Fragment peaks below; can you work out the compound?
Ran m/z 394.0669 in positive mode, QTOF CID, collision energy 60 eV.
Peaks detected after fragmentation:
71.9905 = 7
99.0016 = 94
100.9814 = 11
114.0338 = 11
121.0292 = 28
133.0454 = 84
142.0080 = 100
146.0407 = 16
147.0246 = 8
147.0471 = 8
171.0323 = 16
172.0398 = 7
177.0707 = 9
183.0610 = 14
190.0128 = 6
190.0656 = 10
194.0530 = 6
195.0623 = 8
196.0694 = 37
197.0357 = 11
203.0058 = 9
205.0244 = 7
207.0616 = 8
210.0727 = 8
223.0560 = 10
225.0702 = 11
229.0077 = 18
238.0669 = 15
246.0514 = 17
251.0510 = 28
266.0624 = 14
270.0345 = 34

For [M+H]+ the neutral molecule weighs 394.0669 - 1.0073 = 393.0596.
Taking C20H12FN3O3S from the 187 candidates at 10 ppm (+3.3 ppm error, RDBE 16).
With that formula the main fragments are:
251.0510 C16H8FO2+, loss of C4H5N3OS
238.0669 C15H9FNO+, loss of C5H4N2O2S
223.0560 C15H8FO+, loss of C5H5N3O2S
207.0616 C15H8F+, loss of C5H5N3O3S
205.0244 C10H6FN2S+, loss of C10H7NO3
203.0058 C10H4FN2S+, loss of C10H9NO3
172.0398 C10H6NO2+, loss of C10H7FN2OS
99.0016 C3H3N2S+, loss of C17H10FNO3
We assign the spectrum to 1-(4-fluorophenyl)-2-(5-methyl-1,3,4-thiadiazol-2-yl)-1H,2H,3H,9H-chromeno[2,3-c]pyrrole-3,9-dione, formula C20H12FN3O3S, SMILES Cc1nnc(N2C(=O)c3oc4ccccc4c(=O)c3C2c2ccc(F)cc2)s1.
